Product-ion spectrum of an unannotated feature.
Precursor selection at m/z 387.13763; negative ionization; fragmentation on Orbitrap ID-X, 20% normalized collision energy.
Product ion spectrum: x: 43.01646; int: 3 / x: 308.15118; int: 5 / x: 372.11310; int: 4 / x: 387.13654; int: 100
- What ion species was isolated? [M-H]-
- Determine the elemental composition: C20H24N2O4S
- List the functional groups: amide, methoxy, aniline nitrogen, sulfonamide, benzene ring
- Tentative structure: COc1c(C)cc(S(=O)(=O)Nc2ccc(CC(=O)NC3CC3)cc2)cc1C
